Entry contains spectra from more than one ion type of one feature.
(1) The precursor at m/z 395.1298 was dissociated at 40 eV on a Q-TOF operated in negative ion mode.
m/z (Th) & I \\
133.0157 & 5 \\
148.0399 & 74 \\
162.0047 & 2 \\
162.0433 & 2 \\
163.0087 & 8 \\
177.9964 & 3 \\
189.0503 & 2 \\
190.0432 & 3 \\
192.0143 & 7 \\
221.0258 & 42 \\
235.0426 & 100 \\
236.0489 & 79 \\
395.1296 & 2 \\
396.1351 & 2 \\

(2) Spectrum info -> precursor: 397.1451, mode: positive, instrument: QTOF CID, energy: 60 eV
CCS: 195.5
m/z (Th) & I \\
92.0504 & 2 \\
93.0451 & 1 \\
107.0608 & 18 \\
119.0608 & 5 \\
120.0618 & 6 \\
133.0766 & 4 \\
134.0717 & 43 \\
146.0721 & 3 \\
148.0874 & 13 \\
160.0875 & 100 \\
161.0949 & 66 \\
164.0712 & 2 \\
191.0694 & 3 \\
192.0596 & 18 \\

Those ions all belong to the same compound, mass 396.1371 from 395.1298 as [M-H]-; 396.1378 from 397.1451 as [M+H]+.
FORMULA: C19H20N6O2S
FRAGMENTS: from the [M+H]+ precursor, 192.0596 C9H10N3S+; 160.0875 C9H10N3+; 148.0874 C8H10N3+; 134.0717 C7H8N3+
SMILES: COc1ccc(-c2nnc(SCc3cn4c(C)cc(C)nc4n3)[nH]2)c(OC)c1
